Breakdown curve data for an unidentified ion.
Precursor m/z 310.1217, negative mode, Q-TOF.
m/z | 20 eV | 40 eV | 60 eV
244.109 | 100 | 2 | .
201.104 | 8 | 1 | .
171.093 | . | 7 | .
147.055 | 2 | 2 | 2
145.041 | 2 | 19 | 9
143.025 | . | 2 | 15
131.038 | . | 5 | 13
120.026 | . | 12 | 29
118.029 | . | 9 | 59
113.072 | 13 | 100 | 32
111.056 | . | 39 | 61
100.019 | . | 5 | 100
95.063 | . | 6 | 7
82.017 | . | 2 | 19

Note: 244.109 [C13H14N3O2-] is the top peak at low CE, replaced by 100.019 [C7H2N-] once the energy is high.
Question: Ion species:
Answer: [M+HCOO]-
Question: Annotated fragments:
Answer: 244.109 C13H14N3O2-; 145.041 C8H5N2O-; 143.025 C8H3N2O-; 131.038 C8H5NO-; 120.026 C7H3FN-; 113.072 C5H9N2O-; 111.056 C5H7N2O-; 100.019 C7H2N-
Question: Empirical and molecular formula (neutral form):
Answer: C13H16FN3O2
Question: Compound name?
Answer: 1-[(5-cyano-2-fluorophenyl)methyl]-3-(1-hydroxybutan-2-yl)urea
Question: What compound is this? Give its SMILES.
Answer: CCC(CO)NC(=O)NCc1cc(C#N)ccc1F
